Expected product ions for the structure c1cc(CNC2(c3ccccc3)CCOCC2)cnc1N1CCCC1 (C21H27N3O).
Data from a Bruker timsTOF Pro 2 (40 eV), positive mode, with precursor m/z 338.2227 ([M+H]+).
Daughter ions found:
161.108:100[C10H13N2+] 338.223:59[C21H28N3O+] 176.119:36[C10H14N3+] 149.108:22[C9H13N2+] 148.088:20[C8H10N3+] 148.100:19[C9H12N2+] 178.133:9[C10H16N3+] 131.086:7[C10H11+] 133.077:5[C8H9N2+] 107.061:4[C6H7N2+] 336.207:4 147.092:3[C9H11N2+] 143.086:3[C11H11+] 91.055:3[C7H7+]
Ion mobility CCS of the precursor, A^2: 185.1
